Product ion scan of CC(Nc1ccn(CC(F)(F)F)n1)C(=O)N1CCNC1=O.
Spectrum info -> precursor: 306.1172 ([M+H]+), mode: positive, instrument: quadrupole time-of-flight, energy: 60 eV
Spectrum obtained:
strong (>30%): 192.075 [C7H9F3N3+] 172.069 [C7H8F2N3+] 122.071 [C6H8N3+] 109.064 87.055 [C3H7N2O+] 82.053 [C4H6N2+] 81.045 [C4H5N2+]
medium (5-30%): 190.059 [C7H7F3N3+] 166.059 [C5H7F3N3+] 152.063 146.053 [C5H6F2N3+] 130.034 108.056 [C5H6N3+] 101.020 99.055 [C4H7N2O+] 96.055 [C4H6N3+] 95.060 [C5H7N2+] 94.040 [C4H4N3+] 80.050 [C5H6N+]
CCS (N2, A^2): 159.2
